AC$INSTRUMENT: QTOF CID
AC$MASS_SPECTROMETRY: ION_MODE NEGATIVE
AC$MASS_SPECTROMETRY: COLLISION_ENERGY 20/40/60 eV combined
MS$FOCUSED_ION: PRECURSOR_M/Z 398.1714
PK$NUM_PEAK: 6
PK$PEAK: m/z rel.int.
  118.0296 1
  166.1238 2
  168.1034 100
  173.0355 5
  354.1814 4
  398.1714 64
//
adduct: [M-H]-
formula: C21H25N3O5
smiles: COc1ccc(-c2noc(CCC(=O)N3C(C(=O)O)CC4CCCCC43)n2)cc1
